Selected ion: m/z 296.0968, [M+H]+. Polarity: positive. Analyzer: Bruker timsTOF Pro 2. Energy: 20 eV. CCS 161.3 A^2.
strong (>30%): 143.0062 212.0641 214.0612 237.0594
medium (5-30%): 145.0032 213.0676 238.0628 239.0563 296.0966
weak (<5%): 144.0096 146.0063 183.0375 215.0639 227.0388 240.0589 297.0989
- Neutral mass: 295.0888
- Can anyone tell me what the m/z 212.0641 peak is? C11H12ClFN+
- From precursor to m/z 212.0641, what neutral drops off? C3H4N2O
- What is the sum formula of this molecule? C14H15ClFN3O
- Predicted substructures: tertiary amine; benzene ring; aryl fluoride; aryl chloride
- Identify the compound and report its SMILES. Cc1nnc(CN(Cc2c(F)cccc2Cl)C2CC2)o1
